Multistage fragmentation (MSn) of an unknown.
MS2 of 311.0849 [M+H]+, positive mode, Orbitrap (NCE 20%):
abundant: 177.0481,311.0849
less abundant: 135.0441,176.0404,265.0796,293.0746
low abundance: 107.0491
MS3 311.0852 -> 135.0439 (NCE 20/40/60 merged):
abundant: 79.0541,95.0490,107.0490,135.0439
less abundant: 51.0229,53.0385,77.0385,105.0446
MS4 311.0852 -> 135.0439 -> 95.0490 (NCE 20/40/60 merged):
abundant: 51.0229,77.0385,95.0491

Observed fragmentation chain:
C17H15N2O2S+ -(C9H8N2S)-> C8H7O2+ -(C2O)-> C6H7O+
Composition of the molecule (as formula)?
C17H14N2O2S
Translate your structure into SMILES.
Cc1nnc(SC(C(=O)O)c2ccccc2)c2ccccc12
